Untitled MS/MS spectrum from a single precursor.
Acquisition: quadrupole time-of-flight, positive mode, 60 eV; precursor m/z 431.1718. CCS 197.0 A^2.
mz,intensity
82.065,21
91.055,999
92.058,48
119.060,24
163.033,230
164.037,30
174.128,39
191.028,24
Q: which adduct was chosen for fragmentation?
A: [M+H]+
Q: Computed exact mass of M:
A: 430.1639
Q: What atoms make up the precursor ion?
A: C22H25F2N4OS+
Q: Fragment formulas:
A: 174.128 C12H16N+; 163.033 C8H7N2S+; 91.055 C7H7+
Q: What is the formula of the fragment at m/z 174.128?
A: C12H16N+
Q: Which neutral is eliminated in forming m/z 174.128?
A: C10H9F2N3OS
Q: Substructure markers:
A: 91.055 = benzyl/tropylium
Q: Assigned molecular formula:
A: C22H24F2N4OS
Q: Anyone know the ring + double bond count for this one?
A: 12
Q: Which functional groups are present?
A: amide, tertiary amine, thioether, benzene ring, piperidine, imidazole
Q: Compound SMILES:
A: O=C(Cn1c(SC(F)F)nc2ccccc21)NC1CCN(Cc2ccccc2)CC1
